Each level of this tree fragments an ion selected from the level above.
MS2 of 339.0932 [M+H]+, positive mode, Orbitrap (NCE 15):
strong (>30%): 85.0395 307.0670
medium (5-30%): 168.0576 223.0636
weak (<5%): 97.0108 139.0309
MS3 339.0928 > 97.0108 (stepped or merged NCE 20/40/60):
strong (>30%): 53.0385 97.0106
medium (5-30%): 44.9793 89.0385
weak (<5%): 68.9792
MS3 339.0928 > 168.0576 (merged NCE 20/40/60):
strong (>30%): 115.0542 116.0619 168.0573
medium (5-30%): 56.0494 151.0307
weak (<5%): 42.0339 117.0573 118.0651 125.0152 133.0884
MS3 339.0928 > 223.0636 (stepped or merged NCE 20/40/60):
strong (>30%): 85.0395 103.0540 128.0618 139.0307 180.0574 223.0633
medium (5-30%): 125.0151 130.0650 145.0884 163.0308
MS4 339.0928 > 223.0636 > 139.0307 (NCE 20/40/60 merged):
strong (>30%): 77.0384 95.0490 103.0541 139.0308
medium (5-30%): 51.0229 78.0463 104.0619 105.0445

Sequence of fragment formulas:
C16H20ClN2O2S+ -(C11H15ClN2O2)-> C5H5S+
C16H20ClN2O2S+ -(C7H9NO2S)-> C9H11ClN+
C16H20ClN2O2S+ -(C5H8OS)-> C11H12ClN2O+ -(C3H4N2O)-> C8H8Cl+
- Which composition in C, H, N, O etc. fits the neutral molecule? C16H19ClN2O2S
- Structure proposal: COC(C)(CNC(=O)NCc1cccs1)c1cccc(Cl)c1
